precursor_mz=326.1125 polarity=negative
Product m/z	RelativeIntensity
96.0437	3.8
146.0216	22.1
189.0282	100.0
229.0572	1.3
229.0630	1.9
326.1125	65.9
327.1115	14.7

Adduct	[M-H]-
Formula	C15H16F3N3O2
Precursor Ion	C15H15F3N3O2-
Fragments	189.0282 C7H4F3N2O-, 146.0216 C6H3F3N-, 96.0437 C5H6NO-
Rdbe	8
Smiles	CC(C)(NC(=O)c1ccc(C(F)(F)F)nc1)c1c(C)noc1C
Name	N-[2-(3,5-dimethyl-1,2-oxazol-4-yl)propan-2-yl]-6-(trifluoromethyl)pyridine-3-carboxamide
Instrument	Bruker timsTOF Pro 2
Collision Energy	20/40/60 eV combined
Ccs	181.8
